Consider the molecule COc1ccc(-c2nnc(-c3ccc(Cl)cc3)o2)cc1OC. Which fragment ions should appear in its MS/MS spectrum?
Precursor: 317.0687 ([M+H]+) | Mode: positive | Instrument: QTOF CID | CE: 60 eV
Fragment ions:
• 77.039 100
• 122.037 49
• 94.042 46
• 165.055 39
• 137.060 34
• 121.029 28
• 79.054 26
• 92.026 19
• 109.065 18
• 111.000 18
• 66.046 18
• 107.013 17
